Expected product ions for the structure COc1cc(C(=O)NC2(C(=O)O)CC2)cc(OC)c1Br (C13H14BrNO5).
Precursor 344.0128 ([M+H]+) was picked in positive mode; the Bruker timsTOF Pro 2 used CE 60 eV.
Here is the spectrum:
Large, over 30%:
154.950 156.929 169.937 184.924 199.948
Medium, 5 to 30%:
78.048 116.933 146.946
CCS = 171.1
